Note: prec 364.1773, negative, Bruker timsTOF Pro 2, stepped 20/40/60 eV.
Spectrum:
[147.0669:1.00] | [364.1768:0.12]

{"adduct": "[M-H]-", "formula": "C20H23N5O2", "fragments": "147.0669 C7H7N4-", "groups": "methoxy; urea; benzene ring; pyridine; pyrrolidine", "smiles": "COc1cccc(CC2CCCN2C(=O)Nc2ccc3nc(C)nn3c2)c1"}
